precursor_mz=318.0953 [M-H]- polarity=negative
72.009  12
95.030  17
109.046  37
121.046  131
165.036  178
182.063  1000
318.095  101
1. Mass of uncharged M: 319.1020
2. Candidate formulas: C17H15F2NO3 (+1.8 ppm), C7H13F4N7O3 (+3.1 ppm), C13H14FN7S (+3.2 ppm), C10H12F3N7O2 (+6.6 ppm); 56 CHNOPSFCl formulas within 10 ppm
3. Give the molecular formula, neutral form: C17H15F2NO3
4. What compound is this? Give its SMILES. O=C(Cc1cccc(F)c1)NC(Cc1ccc(F)cc1)C(=O)O
5. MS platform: Bruker timsTOF Pro 2
6. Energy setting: stepped 20/40/60 eV
7. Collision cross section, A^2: 171.4
